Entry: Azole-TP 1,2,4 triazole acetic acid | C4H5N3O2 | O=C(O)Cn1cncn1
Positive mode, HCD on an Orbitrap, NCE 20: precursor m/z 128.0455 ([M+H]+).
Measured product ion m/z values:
[70.0396 ... 51; 73.0393 ... 3; 128.0451 ... 100]
